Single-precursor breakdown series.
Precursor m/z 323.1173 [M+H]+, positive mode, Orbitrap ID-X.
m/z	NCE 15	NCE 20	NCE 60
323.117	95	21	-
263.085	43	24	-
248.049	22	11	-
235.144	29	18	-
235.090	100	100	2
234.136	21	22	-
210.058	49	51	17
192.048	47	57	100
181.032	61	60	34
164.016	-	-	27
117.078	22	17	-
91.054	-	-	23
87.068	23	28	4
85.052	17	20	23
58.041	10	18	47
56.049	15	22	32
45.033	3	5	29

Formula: C14H18N4O3S
Smiles: C1CCc2sc3nnn(CC(=O)NCCOC)c(=O)c3c2C1
